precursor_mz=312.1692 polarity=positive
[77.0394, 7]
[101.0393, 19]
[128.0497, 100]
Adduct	[M+Na]+
Candidate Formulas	C14H28NO3P (-2.4 ppm), C15H28ClNO2 (-3.0 ppm), C16H23N3O2 (+3.3 ppm), C11H23F4N3O (+7.8 ppm), C13H27N3O2S (-8.4 ppm); 10 CHNOPSFCl formulas within 10 ppm
Formula	C16H23N3O2
Fragments	128.0497 C9H6N+; 101.0393 C8H5+; 77.0394 C6H5+
Smiles	O=C(N)c1cccc(CCNC(=O)N2CCC(C)CC2)c1
Name	N-[2-(3-carbamoylphenyl)ethyl]-4-methylpiperidine-1-carboxamide
Instrument	Bruker timsTOF Pro 2
Collision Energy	60 eV
Ccs	173.8
